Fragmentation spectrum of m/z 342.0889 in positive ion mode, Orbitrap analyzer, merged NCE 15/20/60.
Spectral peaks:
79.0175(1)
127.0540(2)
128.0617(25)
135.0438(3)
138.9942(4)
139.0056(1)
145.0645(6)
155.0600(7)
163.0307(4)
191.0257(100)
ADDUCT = [M+H]+
FORMULA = C19H16ClNO3
SMILES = Clc1cccc(-c2ccc(CNCc3ccc4c(c3)OCO4)o2)c1
